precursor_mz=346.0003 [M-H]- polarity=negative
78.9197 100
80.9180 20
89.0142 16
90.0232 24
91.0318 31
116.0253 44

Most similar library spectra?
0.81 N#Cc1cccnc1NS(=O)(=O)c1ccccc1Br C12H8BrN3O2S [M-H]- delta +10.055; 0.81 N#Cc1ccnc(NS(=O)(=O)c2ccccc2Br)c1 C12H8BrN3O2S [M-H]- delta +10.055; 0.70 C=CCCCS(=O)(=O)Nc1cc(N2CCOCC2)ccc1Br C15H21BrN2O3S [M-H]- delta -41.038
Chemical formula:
C15H11BrFN3O
Label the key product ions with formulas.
116.0253 C6H2N3-; 89.0142 C5HN2-; 78.9197 Br-
Molecular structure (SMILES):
c1(Br)ccc(F)c2c1CCN(C(=O)c1ccc(C#N)[nH]1)C2
Instrument:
Bruker timsTOF Pro 2
Which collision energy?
60 eV
CCS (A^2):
170.4
